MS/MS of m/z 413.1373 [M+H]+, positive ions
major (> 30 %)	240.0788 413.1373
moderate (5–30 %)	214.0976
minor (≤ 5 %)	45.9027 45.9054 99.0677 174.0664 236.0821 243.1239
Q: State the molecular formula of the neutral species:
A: C21H21ClN4O3
Q: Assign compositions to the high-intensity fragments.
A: 240.0788 C12H15ClNO2+; 214.0976 C12H12N3O+
Q: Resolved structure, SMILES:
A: Cc1cc(OCC(=O)NCCCn2nc(-c3ccncc3)ccc2=O)ccc1Cl
Q: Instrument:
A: Orbitrap ID-X
Q: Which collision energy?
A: NCE 20%
